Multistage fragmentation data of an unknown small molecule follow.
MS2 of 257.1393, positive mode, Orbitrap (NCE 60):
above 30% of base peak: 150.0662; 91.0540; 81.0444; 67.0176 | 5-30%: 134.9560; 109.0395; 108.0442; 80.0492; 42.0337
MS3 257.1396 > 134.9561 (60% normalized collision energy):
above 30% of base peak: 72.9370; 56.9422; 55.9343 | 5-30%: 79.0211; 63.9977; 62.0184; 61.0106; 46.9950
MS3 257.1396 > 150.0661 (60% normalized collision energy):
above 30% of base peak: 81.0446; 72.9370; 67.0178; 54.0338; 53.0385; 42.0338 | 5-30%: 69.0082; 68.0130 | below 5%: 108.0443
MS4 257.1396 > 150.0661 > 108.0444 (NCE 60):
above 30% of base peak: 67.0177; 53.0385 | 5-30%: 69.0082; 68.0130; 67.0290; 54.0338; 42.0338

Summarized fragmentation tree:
C14H17N4O+ -(C7H9N)-> C7H8N3O+ -(CH2N2)-> C6H6NO+
1. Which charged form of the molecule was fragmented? [M+H]+
2. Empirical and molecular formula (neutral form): C14H16N4O
3. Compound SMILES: Cc1nc(N)nc(C)c1C(=O)NCc1ccccc1
